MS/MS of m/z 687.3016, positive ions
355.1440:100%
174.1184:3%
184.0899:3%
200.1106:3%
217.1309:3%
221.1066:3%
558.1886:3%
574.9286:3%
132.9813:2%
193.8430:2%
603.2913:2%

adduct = [2M+Na]+
formula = C18H24N2O2S
precursor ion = C36H48N4NaO4S2+
groups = amide, nitrile, thiophene
smiles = CC(C)(C)C1CCc2c(sc(NC(=O)C3CCOC3)c2C#N)C1
instrument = Bruker timsTOF Pro 2
collision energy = 40 eV
ccs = 249.6
